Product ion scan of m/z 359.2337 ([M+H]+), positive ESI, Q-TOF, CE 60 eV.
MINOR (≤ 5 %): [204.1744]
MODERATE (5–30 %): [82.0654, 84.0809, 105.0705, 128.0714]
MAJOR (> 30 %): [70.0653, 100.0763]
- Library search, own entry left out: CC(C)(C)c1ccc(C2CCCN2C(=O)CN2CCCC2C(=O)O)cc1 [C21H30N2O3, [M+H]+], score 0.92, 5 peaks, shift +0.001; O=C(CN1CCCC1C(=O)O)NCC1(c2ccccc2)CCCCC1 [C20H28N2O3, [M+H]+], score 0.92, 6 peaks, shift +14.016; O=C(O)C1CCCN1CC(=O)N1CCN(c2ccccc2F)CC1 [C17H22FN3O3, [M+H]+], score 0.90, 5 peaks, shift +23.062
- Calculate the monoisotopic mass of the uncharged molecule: 358.2256
- Possible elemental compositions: C13H32ClFN6O2 (+1.4 ppm), C21H30N2O3 (+2.2 ppm), C18H31F5O (-8.6 ppm), C17H26N8O (+9.7 ppm); 29 CHNOPSFCl formulas within 10 ppm
- Which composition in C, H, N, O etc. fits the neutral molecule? C21H30N2O3
- Which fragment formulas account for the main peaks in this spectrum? 128.0714 C6H10NO2+, 105.0705 C8H9+, 100.0763 C5H10NO+, 82.0654 C5H8N+, 70.0653 C4H8N+
- Is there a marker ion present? 84.0809 = tetrahydropyridinium (piperidine type), 70.0653 = pyrrolinium (proline/pyrrolidine immonium)
- Equivalents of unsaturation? 8
- Substructures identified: carboxylic acid, amide, tertiary amine, benzene ring, piperidine, pyrrolidine
- Report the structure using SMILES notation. Cc1ccc(CCC2CCN(C(=O)CN3CCCC3C(=O)O)CC2)cc1
